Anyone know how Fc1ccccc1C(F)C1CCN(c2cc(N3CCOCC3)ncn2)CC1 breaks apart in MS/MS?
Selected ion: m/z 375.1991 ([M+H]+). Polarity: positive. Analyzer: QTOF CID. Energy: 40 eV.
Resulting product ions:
```text
109.0457 / 2
149.0820 / 3
165.0907 / 5
193.1092 / 77
207.1252 / 8
219.1266 / 6
245.1401 / 2
246.1483 / 5
311.1675 / 7
331.1741 / 20
355.1939 / 36
375.2002 / 100
```
CCS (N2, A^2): 195.4
